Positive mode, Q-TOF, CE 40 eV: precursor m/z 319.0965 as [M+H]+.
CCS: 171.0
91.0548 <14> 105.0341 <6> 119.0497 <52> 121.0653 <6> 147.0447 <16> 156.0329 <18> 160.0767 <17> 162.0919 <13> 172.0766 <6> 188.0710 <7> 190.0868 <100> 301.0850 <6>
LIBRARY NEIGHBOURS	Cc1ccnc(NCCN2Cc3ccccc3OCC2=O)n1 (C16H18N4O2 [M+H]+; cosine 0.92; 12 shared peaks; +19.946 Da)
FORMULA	C15H15ClN4O2
FRAGMENTS	190.0868 C11H12NO2+, 160.0767 C10H10NO+, 156.0329 C6H7ClN3+, 147.0447 C9H7O2+, 119.0497 C8H7O+
GROUPS	lactam, benzene ring, pyrimidine, aryl chloride
SMILES	O=C1COc2ccccc2CN1CCNc1ncc(Cl)cn1
